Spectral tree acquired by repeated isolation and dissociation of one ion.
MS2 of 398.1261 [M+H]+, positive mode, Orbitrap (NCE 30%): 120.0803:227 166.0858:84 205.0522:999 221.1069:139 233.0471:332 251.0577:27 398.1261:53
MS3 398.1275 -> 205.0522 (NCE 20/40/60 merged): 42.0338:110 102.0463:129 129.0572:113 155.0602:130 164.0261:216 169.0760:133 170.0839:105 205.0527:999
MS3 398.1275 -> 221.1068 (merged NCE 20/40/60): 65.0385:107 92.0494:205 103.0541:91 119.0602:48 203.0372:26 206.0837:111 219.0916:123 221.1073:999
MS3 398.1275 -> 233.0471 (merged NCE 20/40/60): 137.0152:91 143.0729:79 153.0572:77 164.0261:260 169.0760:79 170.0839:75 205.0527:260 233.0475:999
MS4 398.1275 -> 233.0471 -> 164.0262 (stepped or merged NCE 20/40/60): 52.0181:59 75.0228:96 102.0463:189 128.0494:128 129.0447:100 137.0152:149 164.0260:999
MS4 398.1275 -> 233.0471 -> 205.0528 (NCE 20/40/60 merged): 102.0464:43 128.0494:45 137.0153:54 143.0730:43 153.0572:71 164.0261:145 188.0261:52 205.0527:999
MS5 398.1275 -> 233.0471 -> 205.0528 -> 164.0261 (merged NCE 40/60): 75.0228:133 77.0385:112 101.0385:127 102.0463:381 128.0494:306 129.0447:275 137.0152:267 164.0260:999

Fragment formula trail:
C21H21ClN3O3+ -(C10H11NO3)-> C11H10ClN2+
C21H21ClN3O3+ -(C9H11NO2)-> C12H10ClN2O+ -(CO)-> C11H10ClN2+ -(C2H3N)-> C9H7ClN+
FORMULA	C21H20ClN3O3
SMILES	Cc1[nH]nc(-c2ccc(Cl)cc2)c1CC(=O)NC(Cc1ccccc1)C(=O)O
